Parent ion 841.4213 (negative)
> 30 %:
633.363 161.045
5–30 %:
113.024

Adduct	[M+HCOO]-
Formula	C41H64O15
Precursor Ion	C42H65O17-
Fragments	633.363 C35H53O10-; 161.045 C6H9O5-; 113.024 C5H5O3-
Class	Terpene glycosides
Smiles	CC1(C=O)CCC2(C(=O)OC3OC(CO)C(O)C(O)C3O)CCC3(C)C(=CCC4C5(C)CC(O)C(OC6OCC(O)C(O)C6O)C(C)(CO)C5CCC43C)C2C1
Instrument	Orbitrap ID-X
Collision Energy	NCE 20%
